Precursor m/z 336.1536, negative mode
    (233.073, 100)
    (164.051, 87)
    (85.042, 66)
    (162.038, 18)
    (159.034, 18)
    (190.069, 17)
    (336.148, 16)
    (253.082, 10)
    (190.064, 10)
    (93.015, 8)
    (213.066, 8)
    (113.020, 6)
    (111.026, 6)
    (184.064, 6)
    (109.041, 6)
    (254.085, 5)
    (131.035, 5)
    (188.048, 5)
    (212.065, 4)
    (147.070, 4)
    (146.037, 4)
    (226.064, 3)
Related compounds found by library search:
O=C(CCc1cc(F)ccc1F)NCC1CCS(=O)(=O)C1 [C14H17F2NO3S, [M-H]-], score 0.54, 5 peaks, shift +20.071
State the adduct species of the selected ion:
[M-H]-
Formulas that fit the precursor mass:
C17H21F2N3O2 (+2.1 ppm), C19H28ClNS (-6.6 ppm), C10H18F3N9O (+6.6 ppm); 37 CHNOPSFCl formulas within 10 ppm
Formula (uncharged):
C17H21F2N3O2
What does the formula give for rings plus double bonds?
8
Structure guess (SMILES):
CC(NC(=O)CCc1cccc(F)c1F)c1nc(C(C)(C)C)no1
Which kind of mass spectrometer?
Bruker timsTOF Pro 2
Energy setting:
20/40/60 eV combined
Collision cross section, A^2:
184.3
